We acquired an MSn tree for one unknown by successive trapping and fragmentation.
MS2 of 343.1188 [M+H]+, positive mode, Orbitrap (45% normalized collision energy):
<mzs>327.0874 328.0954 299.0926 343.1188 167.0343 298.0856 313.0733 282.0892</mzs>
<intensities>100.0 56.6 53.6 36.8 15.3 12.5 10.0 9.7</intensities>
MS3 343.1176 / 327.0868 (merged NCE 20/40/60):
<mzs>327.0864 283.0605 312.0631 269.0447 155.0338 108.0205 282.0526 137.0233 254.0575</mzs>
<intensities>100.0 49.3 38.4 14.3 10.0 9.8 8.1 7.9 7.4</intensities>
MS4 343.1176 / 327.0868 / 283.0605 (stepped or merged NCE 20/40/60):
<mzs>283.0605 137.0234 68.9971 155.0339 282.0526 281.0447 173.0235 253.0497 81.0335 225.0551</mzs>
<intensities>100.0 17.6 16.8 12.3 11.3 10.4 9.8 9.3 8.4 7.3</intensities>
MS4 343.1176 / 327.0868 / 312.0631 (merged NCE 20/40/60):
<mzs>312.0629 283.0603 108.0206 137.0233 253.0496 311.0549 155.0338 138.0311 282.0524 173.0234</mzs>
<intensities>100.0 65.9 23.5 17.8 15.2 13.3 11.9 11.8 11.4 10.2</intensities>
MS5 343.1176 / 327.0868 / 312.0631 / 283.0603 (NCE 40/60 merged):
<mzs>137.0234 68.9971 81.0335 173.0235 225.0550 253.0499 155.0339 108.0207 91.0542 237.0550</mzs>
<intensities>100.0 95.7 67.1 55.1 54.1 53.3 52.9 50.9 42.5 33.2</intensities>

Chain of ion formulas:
C19H19O6+, minus CH4 gives C18H15O6+, minus C2H4O gives C16H11O5+
C19H19O6+, minus CH4 gives C18H15O6+, minus CH3 gives C17H12O6+, minus CHO gives C16H11O5+
Q: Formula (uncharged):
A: C19H18O6
Q: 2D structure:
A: COc1cc(OC)c2c(=O)cc(-c3ccc(OC)c(OC)c3)oc2c1
Q: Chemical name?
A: 5,7,3',4'-Tetramethoxyflavone
